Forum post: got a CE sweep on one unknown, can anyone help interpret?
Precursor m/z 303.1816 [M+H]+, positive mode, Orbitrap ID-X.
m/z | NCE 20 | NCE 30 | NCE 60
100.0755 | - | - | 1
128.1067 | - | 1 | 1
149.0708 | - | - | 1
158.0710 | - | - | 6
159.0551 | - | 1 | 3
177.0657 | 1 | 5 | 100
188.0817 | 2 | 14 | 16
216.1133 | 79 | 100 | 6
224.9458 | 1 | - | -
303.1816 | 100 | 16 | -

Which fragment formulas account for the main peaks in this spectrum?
216.1133 C12H14N3O+, 188.0817 C10H10N3O+
Elemental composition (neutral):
C16H22N4O2
Predicted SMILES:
Cc1ccn2cc(C(=O)NCCCN3CCOCC3)nc2c1
